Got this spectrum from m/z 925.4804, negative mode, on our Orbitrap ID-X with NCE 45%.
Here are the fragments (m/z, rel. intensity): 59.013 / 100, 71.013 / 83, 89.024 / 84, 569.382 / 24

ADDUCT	[M-H]-
FORMULA	C47H74O18
NAME	Chikusetsusaponin-Ib
SMILES	CC1(C)CCC2(C(=O)O)CCC3(C)C(=CCC4C5(C)CCC(OC6OC(C(=O)OC7OC(CO)C(O)C(O)C7O)C(OC7OC(CO)C(O)C7O)C(O)C6O)C(C)(C)C5CCC43C)C2C1
